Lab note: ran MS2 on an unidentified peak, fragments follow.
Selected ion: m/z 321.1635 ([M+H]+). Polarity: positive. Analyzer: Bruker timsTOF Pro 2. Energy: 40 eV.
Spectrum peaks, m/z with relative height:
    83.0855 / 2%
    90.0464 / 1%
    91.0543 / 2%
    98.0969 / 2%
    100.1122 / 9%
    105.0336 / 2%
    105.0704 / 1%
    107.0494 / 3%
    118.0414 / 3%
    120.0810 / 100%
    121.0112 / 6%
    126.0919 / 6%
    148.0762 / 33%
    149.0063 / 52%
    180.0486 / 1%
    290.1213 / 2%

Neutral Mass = 320.1558
Diagnostic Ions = 105.0336 = benzoyl, 91.0543 = benzyl/tropylium
Formula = C17H24N2O2S
Rdbe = 7
Smiles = c1(CSCC(=O)N2CCC(C)CC2)ccc(C(=O)NC)cc1
